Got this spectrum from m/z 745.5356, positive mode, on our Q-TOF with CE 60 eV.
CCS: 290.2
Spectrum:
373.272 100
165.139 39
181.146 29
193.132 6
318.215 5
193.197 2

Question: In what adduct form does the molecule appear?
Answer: [2M+H]+
Question: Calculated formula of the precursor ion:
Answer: C40H65N12O2+
Question: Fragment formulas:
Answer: 373.272 C20H33N6O+; 181.146 C9H17N4+; 165.139 C10H17N2+
Question: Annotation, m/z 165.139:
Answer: C10H17N2+
Question: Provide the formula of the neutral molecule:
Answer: C20H32N6O
Question: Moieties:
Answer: amide; piperidine; pyrazole
Question: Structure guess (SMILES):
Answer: CCc1nc(C2CCN(C(=O)Cc3c(C)nn(CC(C)C)c3C)CC2)n[nH]1
